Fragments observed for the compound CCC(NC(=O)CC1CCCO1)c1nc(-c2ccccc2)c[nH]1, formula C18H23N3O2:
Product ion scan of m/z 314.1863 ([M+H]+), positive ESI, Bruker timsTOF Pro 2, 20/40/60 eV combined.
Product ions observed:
- BIG PEAKS (30-100%): 185.108
- MID-SIZE PEAKS (5-30%): 91.054, 117.058, 118.066, 130.087, 144.070, 314.187
- SMALL PEAKS (0-5%): 145.076
CCS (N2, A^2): 178.9
